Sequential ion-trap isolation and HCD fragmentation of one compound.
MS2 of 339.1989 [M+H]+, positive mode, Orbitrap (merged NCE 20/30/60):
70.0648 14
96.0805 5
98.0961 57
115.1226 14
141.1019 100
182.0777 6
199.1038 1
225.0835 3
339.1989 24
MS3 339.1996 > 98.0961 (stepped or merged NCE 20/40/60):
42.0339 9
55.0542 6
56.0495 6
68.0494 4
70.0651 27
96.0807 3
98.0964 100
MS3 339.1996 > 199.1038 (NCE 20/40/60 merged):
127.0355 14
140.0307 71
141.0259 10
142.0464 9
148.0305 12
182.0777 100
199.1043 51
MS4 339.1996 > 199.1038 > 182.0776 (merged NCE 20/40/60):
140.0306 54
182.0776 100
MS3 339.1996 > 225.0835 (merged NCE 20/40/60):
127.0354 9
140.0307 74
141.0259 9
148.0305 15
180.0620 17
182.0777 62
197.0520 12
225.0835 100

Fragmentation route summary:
C17H25F2N4O+ -(C11H13F2N3O)-> C6H12N+
C17H25F2N4O+ -(C7H12N2O)-> C10H13F2N2+ -(H3N)-> C10H10F2N+
C17H25F2N4O+ -(C6H14N2)-> C11H11F2N2O+
{"formula": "C17H24F2N4O", "smiles": "CN1CCCC1CNC(=O)NC1CCN(c2ccc(F)cc2F)C1"}
